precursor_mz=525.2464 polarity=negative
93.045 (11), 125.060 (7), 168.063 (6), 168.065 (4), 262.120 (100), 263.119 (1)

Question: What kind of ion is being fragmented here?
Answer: [2M-H]-
Question: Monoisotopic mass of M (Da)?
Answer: 263.1270
Question: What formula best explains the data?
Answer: C13H17N3O3
Question: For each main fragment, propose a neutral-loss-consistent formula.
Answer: 262.120 C13H16N3O3-, 168.065 C8H10NO3-, 125.060 C7H9O2-, 93.045 C5H5N2-
Question: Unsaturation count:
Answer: 7
Question: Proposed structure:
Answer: O=C(Nc1cccnc1)NC1CCC(C(=O)O)CC1
Question: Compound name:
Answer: 4-{[(pyridin-3-yl)carbamoyl]amino}cyclohexane-1-carboxylic acid
Question: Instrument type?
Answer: Bruker timsTOF Pro 2
Question: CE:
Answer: stepped 20/40/60 eV
Question: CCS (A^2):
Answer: 230.4
